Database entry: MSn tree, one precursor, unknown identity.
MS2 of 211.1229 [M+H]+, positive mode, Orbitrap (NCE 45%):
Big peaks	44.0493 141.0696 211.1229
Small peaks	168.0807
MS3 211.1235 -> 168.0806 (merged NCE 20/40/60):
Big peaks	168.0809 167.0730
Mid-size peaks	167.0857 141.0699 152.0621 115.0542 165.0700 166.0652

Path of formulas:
C14H15N2+ -(C2H5N)-> C12H10N+
Q: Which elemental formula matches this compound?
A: C14H14N2
Q: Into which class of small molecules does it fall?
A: Naphthalenes
Q: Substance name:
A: naphazoline
Q: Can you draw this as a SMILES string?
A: C(C1=NCCN1)c1cccc2ccccc12
